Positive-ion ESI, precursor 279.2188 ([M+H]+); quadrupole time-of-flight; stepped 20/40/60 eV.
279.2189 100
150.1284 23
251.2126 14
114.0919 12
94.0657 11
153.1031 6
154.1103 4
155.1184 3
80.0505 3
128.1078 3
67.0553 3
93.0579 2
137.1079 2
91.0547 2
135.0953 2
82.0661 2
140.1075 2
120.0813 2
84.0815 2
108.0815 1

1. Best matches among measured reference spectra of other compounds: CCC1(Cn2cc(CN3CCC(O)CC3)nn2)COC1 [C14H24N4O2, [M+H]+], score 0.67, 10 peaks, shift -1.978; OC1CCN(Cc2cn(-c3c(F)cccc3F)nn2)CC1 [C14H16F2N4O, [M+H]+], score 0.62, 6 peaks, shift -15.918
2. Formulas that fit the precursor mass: C15H26N4O (+3.1 ppm), C8H23FN10 (+8.6 ppm), C12H30N4OS (-9.0 ppm); 7 CHNOPSFCl formulas within 10 ppm
3. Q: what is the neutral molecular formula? C15H26N4O
4. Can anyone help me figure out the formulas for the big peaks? 114.0919 C6H12NO+; 94.0657 C6H8N+
5. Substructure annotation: alcohol; tertiary amine; piperidine
6. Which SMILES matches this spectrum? CC1(C)CCC(n2cc(CN3CCC(O)CC3)nn2)C1
